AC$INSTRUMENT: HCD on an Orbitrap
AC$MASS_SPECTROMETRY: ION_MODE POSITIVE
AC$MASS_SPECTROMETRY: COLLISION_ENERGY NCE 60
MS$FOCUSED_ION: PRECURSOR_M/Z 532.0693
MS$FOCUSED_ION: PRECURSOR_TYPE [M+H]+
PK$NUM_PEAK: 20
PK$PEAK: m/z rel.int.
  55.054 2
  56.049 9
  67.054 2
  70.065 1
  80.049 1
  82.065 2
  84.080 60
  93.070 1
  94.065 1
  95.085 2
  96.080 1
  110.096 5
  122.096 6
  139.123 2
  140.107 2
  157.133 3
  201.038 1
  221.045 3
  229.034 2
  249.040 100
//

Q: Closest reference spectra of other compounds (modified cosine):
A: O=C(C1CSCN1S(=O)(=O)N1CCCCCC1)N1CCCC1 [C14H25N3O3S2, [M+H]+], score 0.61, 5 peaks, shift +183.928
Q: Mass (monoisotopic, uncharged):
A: 531.0631
Q: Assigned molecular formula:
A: C21H21F3IN3O2
Q: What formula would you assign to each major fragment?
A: 249.040 C13H6F3NO+, 221.045 C12H6F3N+, 157.133 C8H17N2O+, 122.096 C8H12N+, 110.096 C7H12N+, 84.080 C5H10N+, 56.049 C3H6N+
Q: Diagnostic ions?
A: 84.080 = tetrahydropyridinium (piperidine type)
Q: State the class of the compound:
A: Benzenoids > Benzene and substituted derivatives > Benzoic acids and derivatives
Q: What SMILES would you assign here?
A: O=C(c1ccc(F)c(F)c1Nc1ccc(I)cc1F)N1CC(O)(C2CCCCN2)C1
Q: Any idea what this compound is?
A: Cobimetinib
